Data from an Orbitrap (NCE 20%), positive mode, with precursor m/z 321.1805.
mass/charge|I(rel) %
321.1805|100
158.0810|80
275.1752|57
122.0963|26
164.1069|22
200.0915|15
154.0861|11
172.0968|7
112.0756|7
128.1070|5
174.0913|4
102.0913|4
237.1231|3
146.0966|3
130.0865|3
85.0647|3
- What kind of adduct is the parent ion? [M+H]+
- Which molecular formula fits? C17H24N2O4
- Ion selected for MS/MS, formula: C17H25N2O4+
- Can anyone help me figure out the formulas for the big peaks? 275.1752 C16H23N2O2+; 200.0915 C9H14NO4+; 164.1069 C10H14NO+; 158.0810 C7H12NO3+; 122.0963 C8H12N+
- What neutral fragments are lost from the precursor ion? CH2O2 (formic acid (or H2O + CO)) to 275.1752
- SMILES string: CCc1ccccc1NC(=O)CC(NCC1CCCO1)C(=O)O
